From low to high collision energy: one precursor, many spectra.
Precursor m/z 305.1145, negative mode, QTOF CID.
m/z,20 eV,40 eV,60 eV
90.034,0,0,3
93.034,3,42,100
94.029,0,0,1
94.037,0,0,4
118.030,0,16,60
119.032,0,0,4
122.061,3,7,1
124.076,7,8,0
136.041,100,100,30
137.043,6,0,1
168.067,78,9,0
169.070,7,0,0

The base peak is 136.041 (C7H6NO2-) when the collision energy is low and 93.034 (C6H5O-) when it is high.
adduct: [M-H]-
fragments: 168.067 C8H10NO3-; 136.041 C7H6NO2-; 118.030 C7H4NO-; 93.034 C6H5O-
formula: C15H18N2O5
name: (2R)-1-[3-(4-carbamoylphenoxy)propanoyl]pyrrolidine-2-carboxylic acid
smiles: NC(=O)c1ccc(OCCC(=O)N2CCCC2C(=O)O)cc1
